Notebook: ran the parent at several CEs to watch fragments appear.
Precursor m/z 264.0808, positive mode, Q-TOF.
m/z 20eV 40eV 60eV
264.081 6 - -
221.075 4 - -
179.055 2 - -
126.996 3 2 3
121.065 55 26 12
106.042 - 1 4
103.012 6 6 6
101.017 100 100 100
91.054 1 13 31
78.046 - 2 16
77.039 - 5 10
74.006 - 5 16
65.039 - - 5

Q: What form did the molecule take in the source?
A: [M+H]+
Q: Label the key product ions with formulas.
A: 121.065 C8H9O+, 101.017 C3H5N2S+, 91.054 C7H7+, 78.046 C6H6+
Q: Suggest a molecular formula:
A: C12H13N3O2S
Q: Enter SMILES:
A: COc1cccc(CNC(=O)Nc2nccs2)c1
